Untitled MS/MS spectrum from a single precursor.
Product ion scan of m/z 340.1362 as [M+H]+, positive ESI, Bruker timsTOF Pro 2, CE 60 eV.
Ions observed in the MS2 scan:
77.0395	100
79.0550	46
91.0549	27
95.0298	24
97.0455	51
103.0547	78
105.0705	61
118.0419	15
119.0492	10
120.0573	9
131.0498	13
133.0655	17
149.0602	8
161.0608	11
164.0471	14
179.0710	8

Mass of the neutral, [M+H]+ basis: 340.1362 - 1.0073 = 339.1289 Da
Of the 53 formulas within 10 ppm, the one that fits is C17H19F2NO4 (+2.1 ppm, RDBE 8).
With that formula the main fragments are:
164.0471 C9H8O3+, loss of C8H12F2NO
120.0573 C8H8O+, loss of C9H12F2NO3
119.0492 C8H7O+, loss of C9H13F2NO3
118.0419 C8H6O+, loss of C9H14F2NO3
103.0547 C8H7+, loss of C9H13F2NO4
Interpreted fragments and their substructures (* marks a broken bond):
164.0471 *Cc1ccc(C(=O)O)cc1OC
120.0573 *Cc1ccc(*)cc1OC
119.0492 *Cc1ccc(*)cc1OC
118.0419 *Cc1ccc(*)cc1OC
Hence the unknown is COc1cc(C(=O)O)ccc1CCNC(=O)C1CC2(C1)CC2(F)F, corresponding to C17H19F2NO4.
